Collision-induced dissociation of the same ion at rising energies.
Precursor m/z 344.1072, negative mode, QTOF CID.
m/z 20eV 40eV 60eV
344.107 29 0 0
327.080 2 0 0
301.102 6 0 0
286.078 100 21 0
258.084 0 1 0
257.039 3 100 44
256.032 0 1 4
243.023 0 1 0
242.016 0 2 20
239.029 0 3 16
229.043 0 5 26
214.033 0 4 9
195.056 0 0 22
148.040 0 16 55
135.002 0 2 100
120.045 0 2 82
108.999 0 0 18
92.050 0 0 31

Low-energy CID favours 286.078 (C15H14N2O2S-), whereas high-energy CID favours 135.002 (C6H3N2S-).
Note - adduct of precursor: [M-H]-
Exercise: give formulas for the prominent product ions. 286.078 C15H14N2O2S-, 257.039 C13H9N2O2S-, 239.029 C13H7N2OS-, 229.043 C12H9N2OS-, 195.056 C12H7N2O-, 148.040 C8H6NO2-, 135.002 C6H3N2S-, 120.045 C7H6NO-
Which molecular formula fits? C17H19N3O3S
Structure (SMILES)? CCSc1ccc(C(=O)Nc2ccc(OCC(N)=O)cc2C)cn1
Common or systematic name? N-[4-(carbamoylmethoxy)-2-methylphenyl]-6-(ethylsulfanyl)pyridine-3-carboxamide
